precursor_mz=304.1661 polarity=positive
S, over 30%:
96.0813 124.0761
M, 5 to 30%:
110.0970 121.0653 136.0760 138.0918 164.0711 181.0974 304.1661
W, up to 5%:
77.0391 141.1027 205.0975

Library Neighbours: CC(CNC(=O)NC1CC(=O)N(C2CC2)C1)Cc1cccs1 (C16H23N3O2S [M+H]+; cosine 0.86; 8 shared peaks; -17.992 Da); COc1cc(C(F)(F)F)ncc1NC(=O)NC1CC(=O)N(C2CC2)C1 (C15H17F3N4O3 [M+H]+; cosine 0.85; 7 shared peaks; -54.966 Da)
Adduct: [M+H]+
Candidate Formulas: C16H21N3O3 (+1.8 ppm), C11H22ClN7O (+4.6 ppm), C16H21F4N (-7.2 ppm); 20 CHNOPSFCl formulas within 10 ppm
Formula: C16H21N3O3
Fragments: 181.0974 C9H13N2O2+; 124.0761 C7H10NO+; 96.0813 C6H10N+
Smiles: O=C(NC1CC(=O)N(C2CC2)C1)N1CCCc2occc2C1
Name: N-(1-cyclopropyl-5-oxopyrrolidin-3-yl)-4H,5H,6H,7H,8H-furo[3,2-c]azepine-5-carboxamide
Instrument: Bruker timsTOF Pro 2
Collision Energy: stepped 20/40/60 eV
Ccs: 171.2
